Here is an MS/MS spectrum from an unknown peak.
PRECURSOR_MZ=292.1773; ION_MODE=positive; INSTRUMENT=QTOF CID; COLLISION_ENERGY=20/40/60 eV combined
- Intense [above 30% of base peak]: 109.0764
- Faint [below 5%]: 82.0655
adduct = [M+H]+
precursor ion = C14H22N5O2+
formula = C14H21N5O2
groups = lactam; urea; pyrazole
smiles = CC(NC(=O)N1CC(=O)N(CC2CC2)C1)c1ccn(C)n1
name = 3-(cyclopropylmethyl)-N-[1-(1-methyl-1H-pyrazol-3-yl)ethyl]-4-oxoimidazolidine-1-carboxamide
